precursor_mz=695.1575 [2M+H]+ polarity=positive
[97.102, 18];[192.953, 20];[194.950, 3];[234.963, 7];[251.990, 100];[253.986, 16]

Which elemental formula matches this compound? C15H19ClFNO3S
What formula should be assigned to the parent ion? C30H39Cl2F2N2O6S2+
Top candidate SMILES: O=C(CS(=O)(=O)c1ccc(F)c(Cl)c1)NC1CCCCCC1
MS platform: Bruker timsTOF Pro 2
CE: 60 eV
Collision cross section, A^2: 255.5
